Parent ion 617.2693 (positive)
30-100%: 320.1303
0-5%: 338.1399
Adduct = [2M+Na]+
Neutral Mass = 297.1399
Formula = C15H23NO3S
Instrument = Bruker timsTOF Pro 2
Collision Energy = stepped 20/40/60 eV
Ccs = 247.5
